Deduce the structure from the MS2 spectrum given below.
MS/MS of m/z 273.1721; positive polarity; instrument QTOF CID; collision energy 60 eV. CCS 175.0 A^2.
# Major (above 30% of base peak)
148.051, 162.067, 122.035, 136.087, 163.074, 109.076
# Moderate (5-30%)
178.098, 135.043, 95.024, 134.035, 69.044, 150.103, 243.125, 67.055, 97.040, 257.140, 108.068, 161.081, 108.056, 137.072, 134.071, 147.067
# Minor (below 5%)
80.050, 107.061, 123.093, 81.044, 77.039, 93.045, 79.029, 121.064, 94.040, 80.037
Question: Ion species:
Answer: [M+H]+
Question: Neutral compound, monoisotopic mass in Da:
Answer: 272.1637
Question: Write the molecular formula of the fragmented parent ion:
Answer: C15H21N4O+
Question: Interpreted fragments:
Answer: 163.074 C8H9N3O+, 162.067 C8H8N3O+, 136.087 C7H10N3+, 122.035 C5H4N3O+, 109.076 C6H9N2+
Question: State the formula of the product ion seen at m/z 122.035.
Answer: C5H4N3O+
Question: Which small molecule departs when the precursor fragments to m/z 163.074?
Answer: C7H12N
Question: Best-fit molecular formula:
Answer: C15H20N4O
Question: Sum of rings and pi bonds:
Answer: 8
Question: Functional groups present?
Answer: amide, nitrile, pyrimidine
Question: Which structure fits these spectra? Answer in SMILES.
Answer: CC(C)(C)c1ncc(NC(=O)C2(C#N)CCCC2)cn1
